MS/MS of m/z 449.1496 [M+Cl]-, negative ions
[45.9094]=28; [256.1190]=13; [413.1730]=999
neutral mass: 414.1804
candidate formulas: C23H22N6O2 (-0.5 ppm), C18H22F4N6O (+2.6 ppm), C17H28Cl2N8 (-2.9 ppm), C12H24F6N6O3 (-2.9 ppm), C21H27N4O3P (-4.5 ppm); 68 CHNOPSFCl formulas within 5 ppm
formula: C23H22N6O2
precursor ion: C23H22ClN6O2-
fragments: 413.1730 C23H21N6O2-
smiles: O=C(Cc1c[nH]c2ccccc12)N1CCN(C(=O)c2cc(-c3ccncc3)n[nH]2)CC1
name: 2-(1H-INDOL-3-YL)-1-{4-[5-(PYRIDIN-4-YL)-1H-PYRAZOLE-3-CARBONYL]PIPERAZIN-1-YL}ETHAN-1-ONE
instrument: Orbitrap ID-X
collision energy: NCE 20
